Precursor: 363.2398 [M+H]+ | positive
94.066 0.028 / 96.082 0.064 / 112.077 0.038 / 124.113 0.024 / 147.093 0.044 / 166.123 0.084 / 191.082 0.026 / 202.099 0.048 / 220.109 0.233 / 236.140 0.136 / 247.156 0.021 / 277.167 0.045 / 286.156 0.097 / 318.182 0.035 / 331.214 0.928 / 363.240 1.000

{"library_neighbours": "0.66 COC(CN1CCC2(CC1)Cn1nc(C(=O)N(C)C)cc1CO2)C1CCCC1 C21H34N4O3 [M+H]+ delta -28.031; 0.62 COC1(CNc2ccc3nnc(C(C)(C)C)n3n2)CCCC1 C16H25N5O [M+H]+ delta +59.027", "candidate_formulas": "C19H30N4O3 (+2.0 ppm), C17H27FN8 (-4.8 ppm), C15H26N10O (+9.4 ppm); 23 CHNOPSFCl formulas within 10 ppm", "formula": "C19H30N4O3", "smiles": "C1OC2(CCN(CC(OC)C3CC3)CC2)Cn2nc(C(=O)N(C)C)cc21", "instrument": "Bruker timsTOF Pro 2", "collision_energy": "stepped 20/40/60 eV", "ccs": "200.3"}
